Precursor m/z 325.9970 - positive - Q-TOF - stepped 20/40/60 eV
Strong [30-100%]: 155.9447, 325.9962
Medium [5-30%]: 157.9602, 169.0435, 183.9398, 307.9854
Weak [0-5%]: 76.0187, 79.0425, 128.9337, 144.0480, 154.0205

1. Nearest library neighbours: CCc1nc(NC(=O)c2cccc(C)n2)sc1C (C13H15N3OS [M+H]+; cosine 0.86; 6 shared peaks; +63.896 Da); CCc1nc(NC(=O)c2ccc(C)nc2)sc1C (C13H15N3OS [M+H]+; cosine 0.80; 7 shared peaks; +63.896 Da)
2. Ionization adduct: [M+H]+
3. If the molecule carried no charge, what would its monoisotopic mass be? 324.9884
4. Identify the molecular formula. C12H12BrN3OS
5. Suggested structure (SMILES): CCc1nc(NC(=O)c2cncc(Br)c2)sc1C
